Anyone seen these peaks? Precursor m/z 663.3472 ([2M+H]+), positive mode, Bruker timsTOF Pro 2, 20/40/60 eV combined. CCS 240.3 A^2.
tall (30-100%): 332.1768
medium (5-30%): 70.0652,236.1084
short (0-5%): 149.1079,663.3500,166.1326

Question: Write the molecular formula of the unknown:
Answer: C18H22FN3O2
Question: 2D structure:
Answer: COc1ccc(CC(=O)N2CCCC2c2c(C)n[nH]c2C)cc1F
